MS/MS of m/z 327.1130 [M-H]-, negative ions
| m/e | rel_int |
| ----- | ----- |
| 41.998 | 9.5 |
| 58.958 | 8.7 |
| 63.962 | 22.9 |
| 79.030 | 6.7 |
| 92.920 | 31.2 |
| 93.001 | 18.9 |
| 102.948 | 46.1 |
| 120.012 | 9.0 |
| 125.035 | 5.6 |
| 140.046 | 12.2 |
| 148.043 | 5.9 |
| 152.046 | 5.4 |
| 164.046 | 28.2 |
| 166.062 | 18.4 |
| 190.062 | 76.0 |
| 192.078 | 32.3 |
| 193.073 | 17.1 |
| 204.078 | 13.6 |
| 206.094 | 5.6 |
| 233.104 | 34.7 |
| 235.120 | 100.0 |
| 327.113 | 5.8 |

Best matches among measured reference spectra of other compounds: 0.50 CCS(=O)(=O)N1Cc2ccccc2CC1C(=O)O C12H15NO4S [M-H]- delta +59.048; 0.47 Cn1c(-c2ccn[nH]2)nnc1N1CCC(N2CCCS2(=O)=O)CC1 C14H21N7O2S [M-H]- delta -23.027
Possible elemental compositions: C13H20N4O4S (-0.8 ppm), C13H17F5N2O2 (-2.3 ppm), C21H16N2O2 (-2.7 ppm); 29 CHNOPSFCl formulas within 5 ppm
Formula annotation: C13H20N4O4S
Predicted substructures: sulfonamide; pyrrolidine; pyrimidine
Compound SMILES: CCS(=O)(=O)N1CC2CN(c3cc(=O)n(C)c(=O)[nH]3)CC2C1
MS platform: Orbitrap ID-X
Collision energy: NCE 60
